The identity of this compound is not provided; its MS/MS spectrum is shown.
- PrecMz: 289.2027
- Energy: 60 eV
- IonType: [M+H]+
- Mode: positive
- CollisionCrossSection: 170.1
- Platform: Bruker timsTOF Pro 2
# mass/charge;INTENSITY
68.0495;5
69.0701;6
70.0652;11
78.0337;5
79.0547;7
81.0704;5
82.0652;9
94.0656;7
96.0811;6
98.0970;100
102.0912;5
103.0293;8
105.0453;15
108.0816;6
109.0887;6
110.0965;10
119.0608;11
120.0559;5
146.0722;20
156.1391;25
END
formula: C16H24N4O
smiles: CC(O)CN1CCC(CN(C)c2ncccc2C#N)CC1
